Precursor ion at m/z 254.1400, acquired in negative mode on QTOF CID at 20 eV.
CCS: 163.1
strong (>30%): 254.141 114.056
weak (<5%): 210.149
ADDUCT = [M-H]-
NEUTRAL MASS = 255.1471
FORMULA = C13H21NO4
NEUTRAL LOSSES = CO2 (carbon dioxide) to 210.149
SMILES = O=C(O)C1CCCN1C(=O)CCC1CCCOC1
